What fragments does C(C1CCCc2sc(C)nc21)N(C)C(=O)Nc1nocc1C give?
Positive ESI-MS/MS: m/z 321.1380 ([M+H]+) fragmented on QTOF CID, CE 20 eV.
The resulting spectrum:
154.0695   7; 166.0693   4; 197.1116   100; 199.1081   6.
